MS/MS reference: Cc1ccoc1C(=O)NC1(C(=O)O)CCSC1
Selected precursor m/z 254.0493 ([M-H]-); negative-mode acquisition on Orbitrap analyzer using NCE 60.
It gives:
peak;Mass;Int.;Ion
1;41.003;298;C2HO-
2;41.998;152;CNO-
3;55.018;441;C3H3O-
4;63.024;224;C5H3-
5;81.034;999;C5H5O-
6;123.045;335;
7;164.071;448;C9H10NO2-
